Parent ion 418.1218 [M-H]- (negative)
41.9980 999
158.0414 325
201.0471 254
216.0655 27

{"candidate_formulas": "C16H24ClFN5O3P (+0.3 ppm), C20H19F2N3O5 (-0.5 ppm), C22H23ClFNO4 (-2.1 ppm); 97 CHNOPSFCl formulas within 5 ppm", "formula": "C20H19F2N3O5", "fragments": "41.9980 CNO-", "smiles": "O=C(Nc1ccc(OC(F)F)cc1)NC1CC(=O)N(c2ccc3c(c2)OCCO3)C1", "instrument": "Orbitrap ID-X", "collision_energy": "20% (normalized)"}
